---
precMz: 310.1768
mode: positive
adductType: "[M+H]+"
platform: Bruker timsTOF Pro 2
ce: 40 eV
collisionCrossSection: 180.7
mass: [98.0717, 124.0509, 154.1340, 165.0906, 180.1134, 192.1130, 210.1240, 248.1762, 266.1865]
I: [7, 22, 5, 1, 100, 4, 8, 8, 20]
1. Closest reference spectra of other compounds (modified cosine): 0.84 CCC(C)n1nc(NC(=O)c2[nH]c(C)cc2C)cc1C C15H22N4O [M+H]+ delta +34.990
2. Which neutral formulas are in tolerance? C12H24FN3O5 (-1.5 ppm), C15H23N3O4 (+2.2 ppm), C13H28FN3S2 (-4.3 ppm), C12H27N3O4S (-8.7 ppm), C10H21F2N7O2 (-9.6 ppm); 20 CHNOPSFCl formulas within 10 ppm
3. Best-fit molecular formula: C15H23N3O4
4. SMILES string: Cn1nc(C(C)(C)C)cc1NC(=O)C1(C(=O)O)CCOCC1
